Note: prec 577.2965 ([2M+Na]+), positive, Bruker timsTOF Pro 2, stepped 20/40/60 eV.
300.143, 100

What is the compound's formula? C13H19N5O2
Annotate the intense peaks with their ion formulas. 300.143 C13H19N5NaO2+
